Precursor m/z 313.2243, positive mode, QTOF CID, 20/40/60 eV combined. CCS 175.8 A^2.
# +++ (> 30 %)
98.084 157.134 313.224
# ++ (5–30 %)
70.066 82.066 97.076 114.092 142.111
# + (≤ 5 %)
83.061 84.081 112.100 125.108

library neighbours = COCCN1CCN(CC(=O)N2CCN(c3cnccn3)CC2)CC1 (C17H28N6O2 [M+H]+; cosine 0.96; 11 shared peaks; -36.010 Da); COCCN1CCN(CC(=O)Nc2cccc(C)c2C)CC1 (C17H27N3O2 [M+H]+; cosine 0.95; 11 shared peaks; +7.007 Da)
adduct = [M+H]+
candidate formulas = C12H29FN4O4 (-0.8 ppm), C15H28N4O3 (+2.8 ppm), C13H30F2N4S (+3.5 ppm), C15H28F4N2 (-5.9 ppm), C15H31ClF2N2 (+8.5 ppm); 9 CHNOPSFCl formulas within 10 ppm
formula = C15H28N4O3
fragments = 157.134 C8H17N2O+, 98.084 C5H10N2+, 97.076 C5H9N2+
smiles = COCCN1CCN(CC(=O)NC2CCCCNC2=O)CC1
